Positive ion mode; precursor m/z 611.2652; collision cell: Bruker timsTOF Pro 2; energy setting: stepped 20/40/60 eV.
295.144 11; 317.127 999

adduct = [2M+Na]+
formula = C18H18N2O2
